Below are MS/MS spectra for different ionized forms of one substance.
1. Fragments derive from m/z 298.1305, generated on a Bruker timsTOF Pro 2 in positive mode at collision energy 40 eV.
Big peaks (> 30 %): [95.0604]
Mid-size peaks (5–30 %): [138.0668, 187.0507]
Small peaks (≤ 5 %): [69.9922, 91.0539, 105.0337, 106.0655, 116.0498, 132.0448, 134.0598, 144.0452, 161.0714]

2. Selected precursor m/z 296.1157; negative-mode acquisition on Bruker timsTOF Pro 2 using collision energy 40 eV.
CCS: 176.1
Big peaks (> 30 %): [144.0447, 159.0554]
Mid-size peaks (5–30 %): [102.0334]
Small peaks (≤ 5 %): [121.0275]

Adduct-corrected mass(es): 297.1232 from 298.1305 as [M+H]+; 297.1230 from 296.1157 as [M-H]-.
Formula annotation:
C15H15N5O2
Major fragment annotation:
from the [M-H]- precursor, 159.0554 C9H7N2O-, 144.0447 C9H6NO-
SMILES:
Cn1ccnc1CNC(=O)Nc1cc(-c2ccccc2)on1
